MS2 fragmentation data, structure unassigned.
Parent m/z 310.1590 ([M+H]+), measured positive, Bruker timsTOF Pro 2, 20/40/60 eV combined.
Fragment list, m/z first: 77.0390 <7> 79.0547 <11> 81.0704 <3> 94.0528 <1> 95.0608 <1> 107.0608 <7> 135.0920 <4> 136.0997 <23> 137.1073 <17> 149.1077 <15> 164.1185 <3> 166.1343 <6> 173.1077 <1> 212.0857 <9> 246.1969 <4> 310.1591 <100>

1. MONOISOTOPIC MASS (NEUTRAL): 309.1511
2. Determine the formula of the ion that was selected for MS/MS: C15H24N3O2S+
3. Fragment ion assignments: 212.0857 C9H14N3OS+, 149.1077 C9H13N2+, 137.1073 C8H13N2+, 136.0997 C8H12N2+, 79.0547 C6H7+
4. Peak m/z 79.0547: C6H7+
5. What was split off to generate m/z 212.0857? C6H10O
6. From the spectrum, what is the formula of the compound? C15H23N3O2S
7. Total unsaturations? 6
8. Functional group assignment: sulfonamide, imidazole
9. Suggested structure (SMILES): O=S(=O)(CC1CC12CC2)NCCc1cn2c(n1)CCCC2
